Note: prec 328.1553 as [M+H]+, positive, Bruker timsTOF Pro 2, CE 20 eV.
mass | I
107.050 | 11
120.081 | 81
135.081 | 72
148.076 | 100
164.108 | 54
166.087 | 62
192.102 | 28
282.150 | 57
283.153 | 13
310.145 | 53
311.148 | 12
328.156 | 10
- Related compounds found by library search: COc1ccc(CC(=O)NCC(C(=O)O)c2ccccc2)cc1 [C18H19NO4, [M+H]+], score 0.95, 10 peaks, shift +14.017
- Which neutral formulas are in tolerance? C12H18F5N5 (-0.7 ppm), C12H21N7O2S (+0.9 ppm), C19H21NO4 (+3.0 ppm); 38 CHNOPSFCl formulas within 10 ppm
- Deduce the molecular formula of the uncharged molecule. C19H21NO4
- Annotated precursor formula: C19H22NO4+
- Which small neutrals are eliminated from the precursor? CH2O2 (formic acid (or H2O + CO)) to 282.150
- Identity: 3-[2-(4-ethoxyphenyl)acetamido]-2-phenylpropanoic acid
- Which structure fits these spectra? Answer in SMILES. CCOc1ccc(CC(=O)NCC(C(=O)O)c2ccccc2)cc1
